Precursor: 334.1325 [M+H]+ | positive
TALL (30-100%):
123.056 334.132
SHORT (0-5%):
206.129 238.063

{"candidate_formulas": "C17H20ClN3O2 (+2.5 ppm), C23H15N3 (-4.1 ppm), C14H24Cl2F3N (+4.3 ppm), C10H25ClN3O5P (+9.6 ppm), C15H19ClF3N3 (+9.8 ppm); 59 CHNOPSFCl formulas within 10 ppm", "formula": "C17H20ClN3O2", "groups": "amide, benzene ring, piperidine, pyrazole, aryl chloride", "smiles": "Cc1c(C(=O)N2CCC(Oc3ccccc3Cl)CC2)cnn1C", "instrument": "Bruker timsTOF Pro 2", "collision_energy": "20 eV", "ccs": "179.6"}
